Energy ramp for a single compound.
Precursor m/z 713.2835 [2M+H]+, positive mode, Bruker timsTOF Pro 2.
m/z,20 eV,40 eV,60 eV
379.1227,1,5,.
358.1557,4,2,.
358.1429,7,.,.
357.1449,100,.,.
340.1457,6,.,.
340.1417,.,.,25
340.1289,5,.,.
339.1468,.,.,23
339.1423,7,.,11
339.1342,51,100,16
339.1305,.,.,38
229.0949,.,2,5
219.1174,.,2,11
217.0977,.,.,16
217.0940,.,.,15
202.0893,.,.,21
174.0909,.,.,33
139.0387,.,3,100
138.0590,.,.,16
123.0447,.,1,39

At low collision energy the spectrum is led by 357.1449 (C19H21N2O5+); at high energy, 139.0387 (C7H7O3+) takes over.
Fragments: 357.1449 C19H21N2O5+, 339.1342 C19H19N2O4+, 217.0977 C12H13N2O2+, 174.0909 C11H12NO+, 139.0387 C7H7O3+, 123.0447 C7H7O2+
Formula: C19H20N2O5
Smiles: Cc1oc(CNC(=O)Cc2ccc(N3CCCC3=O)cc2)cc1C(=O)O
